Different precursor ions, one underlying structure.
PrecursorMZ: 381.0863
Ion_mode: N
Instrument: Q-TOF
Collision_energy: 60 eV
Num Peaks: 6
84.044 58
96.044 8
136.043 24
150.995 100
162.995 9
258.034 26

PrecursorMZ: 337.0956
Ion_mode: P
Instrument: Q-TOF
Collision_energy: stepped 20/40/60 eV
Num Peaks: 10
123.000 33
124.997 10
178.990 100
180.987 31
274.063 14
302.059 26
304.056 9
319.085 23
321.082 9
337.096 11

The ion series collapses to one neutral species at 336.0881 from 381.0863 as [M+HCOO]-, 336.0883 from 337.0956 as [M+H]+.
1. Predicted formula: C16H17ClN2O4
2. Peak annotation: from the [M+H]+ precursor, 319.085 C16H16ClN2O3+; 302.059 C16H13ClNO3+; 274.063 C15H13ClNO2+; 178.990 C9H4ClO2+; 123.000 C7H4Cl+
3. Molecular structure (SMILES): NC(=O)CC1(O)CCCN(C(=O)c2cc3cc(Cl)ccc3o2)C1
